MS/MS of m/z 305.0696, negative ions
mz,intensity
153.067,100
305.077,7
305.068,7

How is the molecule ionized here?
[M-H]-
MONOISOTOPIC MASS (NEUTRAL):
306.0771
Which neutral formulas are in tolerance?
C15H15ClN2O3 (-0.8 ppm), C12H15FO8 (+5.8 ppm), C15H14O7 (+9.6 ppm); 66 CHNOPSFCl formulas within 10 ppm
Which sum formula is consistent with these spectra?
C15H15ClN2O3
Looking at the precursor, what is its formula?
C15H14ClN2O3-
Product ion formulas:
153.067 C7H9N2O2-
Connectivity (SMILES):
O=C1CC(N(C(=O)Cc2ccccc2Cl)C2CC2)C(=O)N1
Instrument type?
Bruker timsTOF Pro 2
Energy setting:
20 eV
Collision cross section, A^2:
171.4
